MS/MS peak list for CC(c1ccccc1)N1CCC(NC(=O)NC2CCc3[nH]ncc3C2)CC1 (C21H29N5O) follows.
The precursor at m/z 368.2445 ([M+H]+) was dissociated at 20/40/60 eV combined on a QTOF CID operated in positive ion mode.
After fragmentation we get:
-----
77.0389 : 4 "C6H5+"
79.0546 : 5 "C6H7+"
84.0811 : 14 "C5H10N+"
101.1077 : 15 "C5H13N2+"
103.0548 : 5 "C8H7+"
105.0703 : 55 "C8H9+"
121.0766 : 4 "C7H9N2+"
127.0872 : 8 "C6H11N2O+"
138.1031 : 5 "C7H12N3+"
205.1707 : 2 "C13H21N2+"
231.1496 : 3 "C14H19N2O+"
264.1826 : 8 "C13H22N5O+"
368.2452 : 100 "C21H30N5O+"
-----
CCS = 196.8
